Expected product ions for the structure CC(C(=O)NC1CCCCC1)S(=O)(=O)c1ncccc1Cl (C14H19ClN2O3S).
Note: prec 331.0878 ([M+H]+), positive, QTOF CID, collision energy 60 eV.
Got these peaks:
High (30-100%): 111.995 [C5H3ClN+]
Mid (5-30%): 159.962 [C5H3ClNOS+], 131.967 [C4H3ClNS+], 76.018 [C5H2N+]
Low (0-5%): 104.050, 83.085 [C6H11+]
CCS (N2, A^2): 174.4
